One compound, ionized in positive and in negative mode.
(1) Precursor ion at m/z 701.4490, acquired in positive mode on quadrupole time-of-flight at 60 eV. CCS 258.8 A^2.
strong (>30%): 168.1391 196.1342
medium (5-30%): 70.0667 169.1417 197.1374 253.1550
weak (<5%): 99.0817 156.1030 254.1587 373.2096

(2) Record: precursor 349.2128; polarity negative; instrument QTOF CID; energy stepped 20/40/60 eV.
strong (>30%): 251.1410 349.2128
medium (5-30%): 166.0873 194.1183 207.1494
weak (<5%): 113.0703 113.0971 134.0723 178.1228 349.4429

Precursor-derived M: 350.2209 from 701.4490 as [2M+H]+; 350.2201 from 349.2128 as [M-H]-.
{"formula": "C19H30N2O4", "fragments": "from the [M-H]- precursor, 251.1410 C13H19N2O3-, 207.1494 C12H19N2O-, 194.1183 C11H16NO2-, 166.0873 C9H12NO2-, 113.0971 C7H13O-", "smiles": "CC(C)(C)CC(=O)N1CCCC1C(=O)N1CCC2(CC1)CC2C(=O)O"}
